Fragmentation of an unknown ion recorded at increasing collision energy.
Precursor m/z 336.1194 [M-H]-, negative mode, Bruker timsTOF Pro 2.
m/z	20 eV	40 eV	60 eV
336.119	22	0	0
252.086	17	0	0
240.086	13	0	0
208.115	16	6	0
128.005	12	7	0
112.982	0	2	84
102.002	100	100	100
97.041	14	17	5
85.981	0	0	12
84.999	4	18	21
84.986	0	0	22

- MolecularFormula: C16H20FN3O2S
- Putative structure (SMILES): n1oc(CSCC(=O)NC(c2ccc(F)cc2)C(C)C)nc1C
